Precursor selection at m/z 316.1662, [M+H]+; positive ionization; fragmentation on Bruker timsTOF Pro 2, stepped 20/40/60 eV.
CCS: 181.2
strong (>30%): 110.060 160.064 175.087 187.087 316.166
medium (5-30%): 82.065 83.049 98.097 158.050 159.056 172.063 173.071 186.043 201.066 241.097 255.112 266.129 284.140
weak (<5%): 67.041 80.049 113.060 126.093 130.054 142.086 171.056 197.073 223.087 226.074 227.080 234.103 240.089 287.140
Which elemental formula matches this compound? C17H21N3O3. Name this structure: 3-(methoxymethyl)-N-(8-methoxyquinolin-5-yl)pyrrolidine-3-carboxamide. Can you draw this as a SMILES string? COCC1(C(=O)Nc2ccc(OC)c3ncccc23)CCNC1.
